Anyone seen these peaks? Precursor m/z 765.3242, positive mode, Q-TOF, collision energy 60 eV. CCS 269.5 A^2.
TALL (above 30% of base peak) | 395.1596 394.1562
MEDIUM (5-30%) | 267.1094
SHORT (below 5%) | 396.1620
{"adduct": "[2M+Na]+", "neutral_mass": "371.1667", "formula": "C20H25N3O2S", "fragments": "394.1562 C20H25N3NaO2S+"}
